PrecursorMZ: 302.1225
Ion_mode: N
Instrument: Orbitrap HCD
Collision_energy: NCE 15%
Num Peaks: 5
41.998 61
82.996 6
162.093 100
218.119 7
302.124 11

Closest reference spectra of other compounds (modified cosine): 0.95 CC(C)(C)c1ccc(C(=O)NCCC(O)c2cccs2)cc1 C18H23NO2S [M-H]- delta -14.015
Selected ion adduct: [M-H]-
Computed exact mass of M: 303.1293
Write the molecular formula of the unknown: C17H21NO2S
Annotation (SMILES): CCC(C(=O)NCCC(O)c1cccs1)c1ccccc1
